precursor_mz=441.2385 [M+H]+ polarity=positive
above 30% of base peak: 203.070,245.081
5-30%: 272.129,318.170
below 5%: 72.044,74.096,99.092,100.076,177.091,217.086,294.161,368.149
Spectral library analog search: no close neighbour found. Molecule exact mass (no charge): 440.2311. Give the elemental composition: C25H32N2O5. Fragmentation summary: 318.170 C18H24NO4+; 272.129 C16H18NO3+; 245.081 C14H13O4+; 203.070 C12H11O3+; 100.076 C5H10NO+; 74.096 C4H12N+. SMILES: c1(OC)ccc(N2C(=O)CCC(C(=O)N(CC)CC)C2c2ccc(OC)c(OC)c2)cc1. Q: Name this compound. 2-(3,4-dimethoxyphenyl)-N,N-diethyl-1-(4-methoxyphenyl)-6-oxopiperidine-3-carboxamide. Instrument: Orbitrap ID-X. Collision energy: 30% (normalized).
